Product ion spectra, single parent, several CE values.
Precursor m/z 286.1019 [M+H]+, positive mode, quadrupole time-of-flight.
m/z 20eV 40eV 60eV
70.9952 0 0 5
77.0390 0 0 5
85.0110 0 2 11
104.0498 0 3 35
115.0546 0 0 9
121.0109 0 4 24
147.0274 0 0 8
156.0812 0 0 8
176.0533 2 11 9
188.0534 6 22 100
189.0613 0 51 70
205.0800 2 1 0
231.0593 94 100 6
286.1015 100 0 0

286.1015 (C15H16N3OS+) rules the low-energy spectrum, and 188.0534 (C11H10NS+) rules the high-energy one.
FRAGMENTS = 231.0593 C12H11N2OS+, 189.0613 C11H11NS+, 188.0534 C11H10NS+, 176.0533 C10H10NS+
FORMULA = C15H15N3OS
NAME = 1-[(4-methyl-2-phenyl-1,3-thiazol-5-yl)methyl]-3-(prop-2-yn-1-yl)urea
SMILES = c1ccccc1-c1nc(C)c(CNC(=O)NCC#C)s1
